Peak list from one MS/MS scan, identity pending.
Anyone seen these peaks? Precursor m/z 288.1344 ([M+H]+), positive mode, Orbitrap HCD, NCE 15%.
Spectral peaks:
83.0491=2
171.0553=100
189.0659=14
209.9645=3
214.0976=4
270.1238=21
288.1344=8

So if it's [M+H]+, the molecule itself is 288.1344 - 1.0073 = 287.1271 Da.
A 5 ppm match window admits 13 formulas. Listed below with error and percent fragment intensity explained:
C15H17N3O3 +0.5 ppm, 98%
C7H19ClFN7O2 -0.5 ppm, 97%
C8H17N9OS -1.9 ppm, 16%
C9H18N7O2P +4.1 ppm, 83%
Fragment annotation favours C15H17N3O3, with a +0.5 ppm error and RDBE of 9.
Formulas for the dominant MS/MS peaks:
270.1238 C15H16N3O2+, loss of water (H2O)
214.0976 C12H12N3O+, loss of C3H6O2
171.0553 C10H7N2O+, loss of C5H11NO2
Putative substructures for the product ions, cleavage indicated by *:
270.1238 *C(=O)C(C)C(C)NC(=O)c1ccc(-n2cccn2)cc1
214.0976 *C(C)NC(=O)c1ccc(-n2cccn2)cc1
171.0553 *C(=O)c1ccc(-n2cccn2)cc1
Annotated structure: 2-methyl-3-{[4-(1H-pyrazol-1-yl)phenyl]formamido}butanoic acid (C15H17N3O3), CC(NC(=O)c1ccc(-n2cccn2)cc1)C(C)C(=O)O
